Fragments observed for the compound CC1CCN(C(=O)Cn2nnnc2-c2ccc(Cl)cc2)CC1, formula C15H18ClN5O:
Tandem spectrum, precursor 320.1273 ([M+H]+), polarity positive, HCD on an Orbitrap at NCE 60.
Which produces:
strong (>30%): 55.054 56.049 98.096 112.112
medium (5-30%): 44.049 69.070 70.065 83.085 120.080 126.091
weak (<5%): 91.054
